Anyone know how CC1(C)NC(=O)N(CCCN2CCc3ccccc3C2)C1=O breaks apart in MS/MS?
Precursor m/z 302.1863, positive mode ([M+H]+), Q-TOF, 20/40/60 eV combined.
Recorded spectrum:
msms = {84.0447: 145, 113.0714: 147, 126.0916: 29, 141.0662: 72, 141.1028: 394, 169.0978: 502, 198.1244: 29, 302.1869: 1000}
